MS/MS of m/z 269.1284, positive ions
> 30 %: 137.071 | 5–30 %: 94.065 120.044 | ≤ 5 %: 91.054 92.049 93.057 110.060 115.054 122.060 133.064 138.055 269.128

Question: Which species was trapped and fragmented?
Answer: [M+H]+
Question: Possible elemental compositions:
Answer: C16H16N2O2 (-0.2 ppm), C7H18FN6O2P (-0.6 ppm), C13H20ClF3 (+2.1 ppm), C11H17ClN6 (+3.0 ppm); 11 CHNOPSFCl formulas within 5 ppm
Question: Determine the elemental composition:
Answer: C16H16N2O2
Question: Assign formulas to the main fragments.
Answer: 137.071 C7H9N2O+, 122.060 C7H8NO+, 120.044 C7H6NO+, 94.065 C6H8N+, 91.054 C7H7+
Question: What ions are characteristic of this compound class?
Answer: 91.054 = benzyl/tropylium
Question: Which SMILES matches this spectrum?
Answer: Cc1ccc(C(=O)NC2c3ccccc3CC2O)cn1
Question: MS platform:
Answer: Orbitrap ID-X
Question: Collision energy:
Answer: 45% (normalized)
